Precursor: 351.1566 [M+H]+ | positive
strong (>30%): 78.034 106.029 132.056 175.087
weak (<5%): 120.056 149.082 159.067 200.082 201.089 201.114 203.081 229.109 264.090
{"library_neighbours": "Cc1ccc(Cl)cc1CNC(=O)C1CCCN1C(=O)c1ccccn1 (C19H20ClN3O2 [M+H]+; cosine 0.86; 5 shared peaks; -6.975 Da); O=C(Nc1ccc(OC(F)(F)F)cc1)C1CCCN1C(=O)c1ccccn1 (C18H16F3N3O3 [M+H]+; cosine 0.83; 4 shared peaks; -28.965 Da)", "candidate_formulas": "C18H18N6O2 (+0.6 ppm), C15H27FN2O2S2 (-1.4 ppm), C20H27ClOS (+6.3 ppm), C26H19F (+6.4 ppm), C10H25ClF2N6OS (+7.5 ppm); 72 CHNOPSFCl formulas within 10 ppm", "formula": "C18H18N6O2", "fragments": "175.087 C10H11N2O+, 132.056 C7H6N3+, 106.029 C6H4NO+, 78.034 C5H4N+", "rdbe": "13", "smiles": "O=C(NCc1nnc2ccccn12)C1CCCN1C(=O)c1ccccn1", "instrument": "Bruker timsTOF Pro 2", "collision_energy": "40 eV", "ccs": "178.2"}
